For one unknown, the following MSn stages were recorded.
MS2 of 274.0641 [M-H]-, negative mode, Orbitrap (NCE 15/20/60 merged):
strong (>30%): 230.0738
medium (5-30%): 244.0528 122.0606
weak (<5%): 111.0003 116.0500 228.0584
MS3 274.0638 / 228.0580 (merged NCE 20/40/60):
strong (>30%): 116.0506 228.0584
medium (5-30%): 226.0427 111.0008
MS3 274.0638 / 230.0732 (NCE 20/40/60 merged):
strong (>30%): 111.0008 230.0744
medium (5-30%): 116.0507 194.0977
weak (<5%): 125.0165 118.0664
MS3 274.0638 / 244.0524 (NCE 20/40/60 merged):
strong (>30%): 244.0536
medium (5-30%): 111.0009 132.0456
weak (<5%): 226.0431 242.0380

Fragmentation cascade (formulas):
C15H13ClNO2-, minus CH2O2 gives C14H11ClN-
C15H13ClNO2-, minus CO2 gives C14H13ClN-
C15H13ClNO2-, minus CH2O gives C14H11ClNO-
FORMULA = C15H14ClNO2
SMILES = c1ccc(NC(C(=O)O)c2ccc(Cl)cc2)c(C)c1
